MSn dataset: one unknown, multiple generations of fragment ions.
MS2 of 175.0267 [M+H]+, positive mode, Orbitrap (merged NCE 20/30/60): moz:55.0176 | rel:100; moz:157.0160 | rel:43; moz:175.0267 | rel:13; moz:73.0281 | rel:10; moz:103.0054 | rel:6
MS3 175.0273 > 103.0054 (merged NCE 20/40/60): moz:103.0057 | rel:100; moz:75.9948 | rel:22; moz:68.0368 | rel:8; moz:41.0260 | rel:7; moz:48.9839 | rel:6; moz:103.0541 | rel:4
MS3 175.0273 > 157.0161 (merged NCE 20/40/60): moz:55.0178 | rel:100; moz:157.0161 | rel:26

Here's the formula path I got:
C6H8ClN2O2+ -(C3H4O2)-> C3H4ClN2+
C6H8ClN2O2+ -(H2O)-> C6H6ClN2O+
Q: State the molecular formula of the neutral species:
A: C6H7ClN2O2
Q: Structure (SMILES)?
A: O=C(O)CCn1cc(Cl)cn1
